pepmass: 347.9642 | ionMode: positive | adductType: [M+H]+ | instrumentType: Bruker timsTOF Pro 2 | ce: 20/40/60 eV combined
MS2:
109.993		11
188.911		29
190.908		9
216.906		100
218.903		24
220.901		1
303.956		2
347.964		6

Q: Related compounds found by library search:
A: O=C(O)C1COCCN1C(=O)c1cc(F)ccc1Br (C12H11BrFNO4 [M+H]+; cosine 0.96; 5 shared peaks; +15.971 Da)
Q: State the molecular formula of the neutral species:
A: C12H11BrClNO4
Q: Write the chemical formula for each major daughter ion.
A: 216.906 C7H3BrClO+; 188.911 C6H3BrCl+; 109.993 C6H3Cl+
Q: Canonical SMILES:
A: O=C(O)C1CN(C(=O)c2ccc(Br)cc2Cl)CCO1
